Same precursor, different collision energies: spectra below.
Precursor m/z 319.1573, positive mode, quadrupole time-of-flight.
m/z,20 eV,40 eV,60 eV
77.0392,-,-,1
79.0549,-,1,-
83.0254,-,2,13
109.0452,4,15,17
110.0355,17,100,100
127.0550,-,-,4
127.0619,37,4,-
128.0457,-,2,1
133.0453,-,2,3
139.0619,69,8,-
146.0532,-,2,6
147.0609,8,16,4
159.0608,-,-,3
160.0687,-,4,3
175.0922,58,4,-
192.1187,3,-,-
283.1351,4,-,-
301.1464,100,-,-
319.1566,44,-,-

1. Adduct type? [M+H]+
2. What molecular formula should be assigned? C16H19FN4O2
3. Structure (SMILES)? Cn1cnc(C(=O)N2CCC(O)(Cc3cccc(F)c3)CC2)n1
